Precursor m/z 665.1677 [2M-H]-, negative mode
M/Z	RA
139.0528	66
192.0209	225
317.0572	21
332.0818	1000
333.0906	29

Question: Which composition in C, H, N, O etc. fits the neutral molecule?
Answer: C16H16ClN3O3
Question: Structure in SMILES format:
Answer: Cc1nc(CNC(=O)C2CCC(=O)N2)oc1-c1ccc(Cl)cc1
Question: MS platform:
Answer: Bruker timsTOF Pro 2
Question: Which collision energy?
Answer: stepped 20/40/60 eV
Question: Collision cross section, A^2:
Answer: 236.8
